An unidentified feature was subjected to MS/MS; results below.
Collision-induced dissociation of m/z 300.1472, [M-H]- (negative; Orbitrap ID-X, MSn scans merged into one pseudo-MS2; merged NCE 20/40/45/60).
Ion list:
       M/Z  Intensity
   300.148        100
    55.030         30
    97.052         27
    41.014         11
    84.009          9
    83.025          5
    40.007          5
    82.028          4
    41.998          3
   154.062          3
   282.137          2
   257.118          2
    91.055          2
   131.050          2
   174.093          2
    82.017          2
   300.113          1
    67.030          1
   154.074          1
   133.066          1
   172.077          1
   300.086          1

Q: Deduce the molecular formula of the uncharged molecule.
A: C15H19N5O2
Q: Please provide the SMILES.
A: Cn1nncc1NC(=O)N1CC(O)C(Cc2ccccc2)C1
